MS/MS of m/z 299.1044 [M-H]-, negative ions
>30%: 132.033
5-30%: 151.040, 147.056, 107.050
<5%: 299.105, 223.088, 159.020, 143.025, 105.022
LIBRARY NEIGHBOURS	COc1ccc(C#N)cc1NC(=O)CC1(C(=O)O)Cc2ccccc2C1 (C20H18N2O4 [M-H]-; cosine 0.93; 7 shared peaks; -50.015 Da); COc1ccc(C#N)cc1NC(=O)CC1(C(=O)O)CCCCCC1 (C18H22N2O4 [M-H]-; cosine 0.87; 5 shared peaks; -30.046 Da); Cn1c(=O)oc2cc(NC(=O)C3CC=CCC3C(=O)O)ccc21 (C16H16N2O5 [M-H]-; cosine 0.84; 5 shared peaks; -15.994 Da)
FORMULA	C16H16N2O4
FRAGMENTS	151.040 C8H7O3-; 147.056 C8H7N2O-; 132.033 C7H4N2O-
GROUPS	carboxylic acid, amide, methoxy, nitrile, benzene ring
SMILES	COc1ccc(C#N)cc1NC(=O)C1CC=CCC1C(=O)O
INSTRUMENT	Bruker timsTOF Pro 2
COLLISION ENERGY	stepped 20/40/60 eV
CCS	169.7
